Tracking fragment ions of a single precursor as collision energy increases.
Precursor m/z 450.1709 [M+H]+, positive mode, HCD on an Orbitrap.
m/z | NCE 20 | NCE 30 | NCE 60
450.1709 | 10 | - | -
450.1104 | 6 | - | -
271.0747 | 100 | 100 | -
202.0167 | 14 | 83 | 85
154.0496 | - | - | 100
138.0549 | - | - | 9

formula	C21H27N3O6S
smiles	CCOc1ccc(N(C)C(=O)C2CCCN2S(=O)(=O)c2cc(C(=O)OC)n(C)c2)cc1
name	METHYL 4-({2-[(4-ETHOXYPHENYL)(METHYL)CARBAMOYL]PYRROLIDIN-1-YL}SULFONYL)-1-METHYL-1H-PYRROLE-2-CARBOXYLATE
